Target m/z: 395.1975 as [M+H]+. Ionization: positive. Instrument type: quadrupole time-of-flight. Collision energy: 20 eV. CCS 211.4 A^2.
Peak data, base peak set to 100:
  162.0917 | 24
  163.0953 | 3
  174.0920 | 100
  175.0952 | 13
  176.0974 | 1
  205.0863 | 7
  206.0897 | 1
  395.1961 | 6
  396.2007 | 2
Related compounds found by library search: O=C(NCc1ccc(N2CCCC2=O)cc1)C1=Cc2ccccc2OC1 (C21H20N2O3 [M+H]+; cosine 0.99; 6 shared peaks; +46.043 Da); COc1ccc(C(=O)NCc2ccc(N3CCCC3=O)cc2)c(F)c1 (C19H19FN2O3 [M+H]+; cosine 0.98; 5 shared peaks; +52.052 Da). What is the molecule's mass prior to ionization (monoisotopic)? 394.1893. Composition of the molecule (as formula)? C23H26N2O4. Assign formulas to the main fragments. 205.0863 C12H13O3+; 174.0920 C11H12NO+; 162.0917 C10H12NO+. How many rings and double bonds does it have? 12. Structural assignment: O=C(NCc1ccc(N2CCCC2=O)cc1)c1ccc(OCC2CCCO2)cc1. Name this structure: 4-[(oxolan-2-yl)methoxy]-N-{[4-(2-oxopyrrolidin-1-yl)phenyl]methyl}benzamide.
